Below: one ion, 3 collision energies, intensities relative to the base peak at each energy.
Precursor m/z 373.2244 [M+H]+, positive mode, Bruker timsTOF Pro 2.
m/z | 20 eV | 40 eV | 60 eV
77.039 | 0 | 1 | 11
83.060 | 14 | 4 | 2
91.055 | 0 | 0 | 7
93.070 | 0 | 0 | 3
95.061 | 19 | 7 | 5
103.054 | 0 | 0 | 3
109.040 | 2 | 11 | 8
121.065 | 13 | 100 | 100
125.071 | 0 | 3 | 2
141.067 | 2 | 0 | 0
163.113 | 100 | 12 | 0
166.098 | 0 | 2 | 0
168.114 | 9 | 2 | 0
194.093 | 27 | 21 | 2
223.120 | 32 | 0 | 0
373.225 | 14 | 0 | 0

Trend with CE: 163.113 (C11H15O+) dominant early, 121.065 (C8H9O+) dominant late.
Assign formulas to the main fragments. 223.120 C10H15N4O2+, 194.093 C9H12N3O2+, 163.113 C11H15O+, 121.065 C8H9O+, 109.040 C5H5N2O+, 95.061 C5H7N2+, 83.060 C4H7N2+, 77.039 C6H5+
Give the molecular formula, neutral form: C20H28N4O3
Structure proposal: C(NC(=O)N1CCOC(c2cnn(C)c2)C1)c1ccc(OCCC)cc1C
